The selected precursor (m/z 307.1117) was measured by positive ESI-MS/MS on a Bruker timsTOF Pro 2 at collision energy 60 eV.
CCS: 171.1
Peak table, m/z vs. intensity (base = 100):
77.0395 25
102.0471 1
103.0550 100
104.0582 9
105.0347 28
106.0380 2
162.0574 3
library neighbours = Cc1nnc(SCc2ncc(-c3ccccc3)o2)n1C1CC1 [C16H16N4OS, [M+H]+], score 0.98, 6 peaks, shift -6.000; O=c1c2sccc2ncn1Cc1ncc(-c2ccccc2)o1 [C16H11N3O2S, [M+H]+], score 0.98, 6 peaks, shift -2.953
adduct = [M+H]+
neutral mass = 306.1038
formula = C15H18N2O3S
diagnostic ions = 77.0395 = phenyl
groups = sulfone; tertiary amine; benzene ring
smiles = CN(Cc1ncc(-c2ccccc2)o1)C1CCS(=O)(=O)C1
